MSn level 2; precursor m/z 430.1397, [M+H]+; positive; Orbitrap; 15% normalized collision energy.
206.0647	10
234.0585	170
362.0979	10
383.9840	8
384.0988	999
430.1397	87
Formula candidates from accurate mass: C19H25ClF5NS (+1.8 ppm), C19H22F3N3O3S (-2.3 ppm), C14H25F6N3OS2 (-4.4 ppm), C22H24FN3OS2 (-4.8 ppm); 102 CHNOPSFCl formulas within 5 ppm
Empirical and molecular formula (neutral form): C19H22F3N3O3S
2D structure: FC(F)(F)c1cc(C)n(CC(=O)Nc2sc3c(c2C(=O)OCC)CCC(C)C3)n1
